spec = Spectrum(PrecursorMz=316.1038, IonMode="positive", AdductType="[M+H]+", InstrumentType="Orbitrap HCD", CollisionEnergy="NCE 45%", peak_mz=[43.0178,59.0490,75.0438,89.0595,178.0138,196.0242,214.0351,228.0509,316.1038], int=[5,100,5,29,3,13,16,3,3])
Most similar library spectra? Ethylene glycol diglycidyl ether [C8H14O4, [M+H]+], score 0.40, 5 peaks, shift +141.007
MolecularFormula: C13H17NO8
Interpreted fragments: 214.0351 C8H8NO6+; 196.0242 C8H6NO5+; 89.0595 C4H9O2+; 75.0438 C3H7O2+; 59.0490 C3H7O+; 43.0178 C2H3O+
What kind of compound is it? Pyridines and derivatives / Pyridinecarboxylic acids and derivatives
Structural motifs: carboxylic acid; ester; methoxy; pyridine
Annotation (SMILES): COC(=O)c1c(OC)c(=O)c(C(=O)O)cn1CC(OC)OC
